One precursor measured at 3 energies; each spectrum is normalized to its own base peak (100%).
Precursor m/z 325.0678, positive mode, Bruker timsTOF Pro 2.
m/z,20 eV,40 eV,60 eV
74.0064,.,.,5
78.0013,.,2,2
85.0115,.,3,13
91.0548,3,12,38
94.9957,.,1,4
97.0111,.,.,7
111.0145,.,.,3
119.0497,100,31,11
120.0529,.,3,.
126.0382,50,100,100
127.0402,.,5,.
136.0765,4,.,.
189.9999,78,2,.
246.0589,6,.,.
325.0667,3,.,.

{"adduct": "[M+H]+", "fragments": "189.9999 C6H8NO2S2+; 119.0497 C8H7O+; 91.0548 C7H7+; 85.0115 C4H5S+", "formula": "C14H16N2O3S2", "smiles": "CNS(=O)(=O)c1ccc(CNC(=O)c2ccccc2C)s1", "name": "2-methyl-N-{[5-(methylsulfamoyl)thiophen-2-yl]methyl}benzamide"}
